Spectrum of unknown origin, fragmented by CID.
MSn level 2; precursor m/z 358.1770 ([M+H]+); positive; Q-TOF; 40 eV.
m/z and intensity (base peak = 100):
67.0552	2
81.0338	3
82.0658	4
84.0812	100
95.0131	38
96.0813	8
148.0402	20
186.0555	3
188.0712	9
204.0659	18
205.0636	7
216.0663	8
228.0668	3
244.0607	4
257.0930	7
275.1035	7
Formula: C19H23N3O4
Smiles: CN(C(=O)COc1cccc(NC(=O)c2ccco2)c1)C1CCNCC1
Name: N-(3-{[methyl(piperidin-4-yl)carbamoyl]methoxy}phenyl)furan-2-carboxamide
